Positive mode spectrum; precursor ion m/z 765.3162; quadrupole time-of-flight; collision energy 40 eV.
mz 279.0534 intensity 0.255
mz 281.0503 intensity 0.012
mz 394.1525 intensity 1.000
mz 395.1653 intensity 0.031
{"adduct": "[2M+Na]+", "neutral_mass": "371.1627", "formula": "C15H25N5O4S", "precursor_ion": "C30H50N10NaO8S2+"}
